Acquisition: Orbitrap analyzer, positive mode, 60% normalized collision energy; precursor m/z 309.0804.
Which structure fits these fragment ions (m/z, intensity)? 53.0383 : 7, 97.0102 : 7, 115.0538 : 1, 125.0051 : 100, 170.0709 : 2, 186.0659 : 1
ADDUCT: [M+H]+
FORMULA: C16H12N4OS
SMILES: Cc1ccc(-c2nc(-c3cccc(-c4ccn[nH]4)c3)no2)s1
NAME: 5-(5-METHYLTHIOPHEN-2-YL)-3-[3-(1H-PYRAZOL-5-YL)PHENYL]-1,2,4-OXADIAZOLE
